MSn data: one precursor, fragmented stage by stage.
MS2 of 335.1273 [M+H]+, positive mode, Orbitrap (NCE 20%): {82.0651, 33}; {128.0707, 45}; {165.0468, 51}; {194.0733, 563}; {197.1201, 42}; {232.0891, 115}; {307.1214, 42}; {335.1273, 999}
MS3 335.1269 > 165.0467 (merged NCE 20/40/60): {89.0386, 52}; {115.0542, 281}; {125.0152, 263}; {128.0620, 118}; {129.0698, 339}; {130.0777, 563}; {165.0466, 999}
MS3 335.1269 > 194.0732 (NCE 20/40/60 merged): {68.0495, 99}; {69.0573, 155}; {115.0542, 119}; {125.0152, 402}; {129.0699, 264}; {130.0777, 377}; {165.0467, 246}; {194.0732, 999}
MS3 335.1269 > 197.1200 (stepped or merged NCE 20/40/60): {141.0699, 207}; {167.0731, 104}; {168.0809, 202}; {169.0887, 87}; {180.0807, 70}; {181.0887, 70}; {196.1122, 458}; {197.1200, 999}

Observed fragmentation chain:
C16H20ClN4O2+ -(C6H10N4O2)-> C10H10Cl+
C16H20ClN4O2+ -(C5H7N3O2)-> C11H13ClN+
1. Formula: C16H19ClN4O2
2. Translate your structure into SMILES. O=C(O)Cn1cc(CCN2CCCC2c2cccc(Cl)c2)nn1
